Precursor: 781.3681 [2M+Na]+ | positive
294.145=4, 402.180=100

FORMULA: C22H25N3O3
RDBE: 12
SMILES: CCCN(C(=O)CCc1nc(-c2ccoc2)no1)C1CCc2ccccc2C1
INSTRUMENT: Bruker timsTOF Pro 2
COLLISION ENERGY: 20/40/60 eV combined
CCS: 258.2
